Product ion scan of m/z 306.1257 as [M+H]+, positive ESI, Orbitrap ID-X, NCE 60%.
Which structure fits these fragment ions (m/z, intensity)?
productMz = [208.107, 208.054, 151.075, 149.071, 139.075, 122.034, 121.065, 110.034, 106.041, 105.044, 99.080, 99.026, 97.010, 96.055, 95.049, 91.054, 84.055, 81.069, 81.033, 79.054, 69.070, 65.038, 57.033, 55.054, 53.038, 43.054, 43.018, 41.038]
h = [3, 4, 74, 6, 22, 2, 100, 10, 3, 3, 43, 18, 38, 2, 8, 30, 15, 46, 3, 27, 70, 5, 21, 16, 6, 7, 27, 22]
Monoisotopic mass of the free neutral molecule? 305.1198. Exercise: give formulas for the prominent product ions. 99.080 C6H11O+, 97.010 C5H5S+, 81.069 C6H9+, 69.070 C5H9+, 43.018 C2H3O+. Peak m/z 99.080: C6H11O+. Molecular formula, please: C15H19N3O2S. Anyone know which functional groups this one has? amide; thiophene; pyrazole. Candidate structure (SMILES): O=C(Cc1cccs1)Nc1cnn(CC2CCOCC2)c1.
